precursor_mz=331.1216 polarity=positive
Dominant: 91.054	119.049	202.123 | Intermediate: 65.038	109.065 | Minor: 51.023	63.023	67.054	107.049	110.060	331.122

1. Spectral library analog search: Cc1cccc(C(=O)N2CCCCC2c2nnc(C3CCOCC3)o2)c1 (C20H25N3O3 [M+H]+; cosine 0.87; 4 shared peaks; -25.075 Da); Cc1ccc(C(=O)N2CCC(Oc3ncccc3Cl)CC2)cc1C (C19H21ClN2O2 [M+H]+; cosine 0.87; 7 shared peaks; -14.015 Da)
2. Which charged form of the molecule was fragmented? [M+H]+
3. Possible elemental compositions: C16H18N4O2S (-2.2 ppm), C18H19ClN2O2 (+2.5 ppm), C9H15FN10OS (+2.5 ppm), C8H20ClFN8OS (-3.1 ppm); 31 CHNOPSFCl formulas within 5 ppm
4. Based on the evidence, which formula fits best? C18H19ClN2O2
5. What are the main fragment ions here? 202.123 C13H16NO+, 119.049 C8H7O+, 91.054 C7H7+, 65.038 C5H5+
6. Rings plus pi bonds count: 10
7. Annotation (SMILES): Cc1ccccc1C(=O)N1CCCC(Oc2ccncc2Cl)C1
8. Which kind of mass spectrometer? Orbitrap ID-X, MSn scans merged into one pseudo-MS2
9. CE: stepped or merged NCE 15/20/40/60
